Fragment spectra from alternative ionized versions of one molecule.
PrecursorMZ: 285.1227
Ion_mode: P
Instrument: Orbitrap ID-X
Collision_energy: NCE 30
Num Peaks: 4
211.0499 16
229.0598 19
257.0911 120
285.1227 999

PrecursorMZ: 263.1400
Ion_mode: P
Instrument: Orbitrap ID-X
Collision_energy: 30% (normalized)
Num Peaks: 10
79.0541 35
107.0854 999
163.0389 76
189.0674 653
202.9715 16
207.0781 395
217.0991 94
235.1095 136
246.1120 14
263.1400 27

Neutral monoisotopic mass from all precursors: 262.1335 from 285.1227 as [M+Na]+, 262.1327 from 263.1400 as [M+H]+.
State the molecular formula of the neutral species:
C12H23O4P
Which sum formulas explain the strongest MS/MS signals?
from the [M+Na]+ precursor, 257.0911 C10H19NaO4P+
Proposed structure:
CCOP(=O)(CC(=O)C1CCCCC1)OCC
